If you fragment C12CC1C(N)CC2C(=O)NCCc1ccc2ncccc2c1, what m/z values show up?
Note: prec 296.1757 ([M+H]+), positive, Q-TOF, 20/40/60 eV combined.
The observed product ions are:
156.0813; 100.0 / 199.0871; 45.6 / 279.1496; 27.6 /
296.1761; 23.5 / 154.0656; 22.6 / 155.0721; 11.3 /
128.0623; 7.5 / 173.1076; 5.7
